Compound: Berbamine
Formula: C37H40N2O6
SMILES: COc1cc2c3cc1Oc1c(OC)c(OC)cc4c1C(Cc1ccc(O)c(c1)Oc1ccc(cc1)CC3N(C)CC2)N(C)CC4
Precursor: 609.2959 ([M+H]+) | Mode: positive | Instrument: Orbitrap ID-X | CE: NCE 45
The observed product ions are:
381.1801 : 50
225.0908 : 35
213.0910 : 37
199.0751 : 34
192.1017 : 41
176.1067 : 90
174.0910 : 100
58.0649 : 44
